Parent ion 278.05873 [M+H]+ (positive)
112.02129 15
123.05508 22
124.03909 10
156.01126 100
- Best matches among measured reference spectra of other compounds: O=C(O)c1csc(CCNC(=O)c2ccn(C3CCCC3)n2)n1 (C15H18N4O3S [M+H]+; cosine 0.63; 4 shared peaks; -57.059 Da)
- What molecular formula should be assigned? C12H11N3O3S
- Give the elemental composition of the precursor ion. C12H12N3O3S+
- Proposed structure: C(=O)(NCCc1nc(C(=O)O)cs1)c1ccccn1
- Which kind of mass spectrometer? Orbitrap ID-X
- CE: NCE 30
